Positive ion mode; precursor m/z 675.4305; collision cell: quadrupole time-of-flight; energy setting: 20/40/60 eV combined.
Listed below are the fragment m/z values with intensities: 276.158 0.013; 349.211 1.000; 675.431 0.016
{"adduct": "[2M+Na]+", "formula": "C17H30N2O4", "rdbe": "4", "name": "2-{3-hydroxy-1-[2-methyl-2-(oxan-4-yl)propanoyl]piperidin-3-yl}-N-methylacetamide", "smiles": "C1CN(C(=O)C(C)(C)C2CCOCC2)CC(O)(CC(=O)NC)C1"}
